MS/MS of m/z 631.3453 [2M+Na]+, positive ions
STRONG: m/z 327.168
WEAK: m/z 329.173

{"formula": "C17H24N2O3", "instrument": "Bruker timsTOF Pro 2", "collision_energy": "stepped 20/40/60 eV", "ccs": "245.8"}
